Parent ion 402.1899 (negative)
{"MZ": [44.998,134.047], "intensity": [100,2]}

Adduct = [M+HCOO]-
Candidate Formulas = C17H23N7O2 (+1.0 ppm), C16H28ClN5O2 (-4.1 ppm), C16H27N3O6 (+4.8 ppm); 21 CHNOPSFCl formulas within 5 ppm
Formula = C17H23N7O2
Smiles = C1CCN(c2ncnc3c2ncn3C(CO)CO)C1c1c(C)n[nH]c1C
Instrument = Orbitrap ID-X
Collision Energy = NCE 60
